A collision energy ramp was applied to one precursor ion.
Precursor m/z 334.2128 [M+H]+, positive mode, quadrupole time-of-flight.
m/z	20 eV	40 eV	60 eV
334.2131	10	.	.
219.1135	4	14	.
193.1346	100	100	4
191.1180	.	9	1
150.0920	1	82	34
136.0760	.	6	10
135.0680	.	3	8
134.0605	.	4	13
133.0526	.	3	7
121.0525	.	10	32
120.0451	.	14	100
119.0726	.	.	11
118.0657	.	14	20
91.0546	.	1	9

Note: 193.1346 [C11H17N2O+] is the top peak at low CE, replaced by 120.0451 [C7H6NO+] once the energy is high.
Q: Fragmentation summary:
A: 219.1135 C12H15N2O2+; 193.1346 C11H17N2O+; 150.0920 C9H12NO+; 136.0760 C8H10NO+; 134.0605 C8H8NO+; 121.0525 C7H7NO+; 120.0451 C7H6NO+; 119.0726 C8H9N+
Q: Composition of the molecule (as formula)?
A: C18H27N3O3
Q: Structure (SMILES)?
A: C1CN(c2ccccc2OC)CCN1C(=O)NC1CCOC1(C)C
Q: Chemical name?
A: N-(2,2-dimethyloxolan-3-yl)-4-(2-methoxyphenyl)piperazine-1-carboxamide
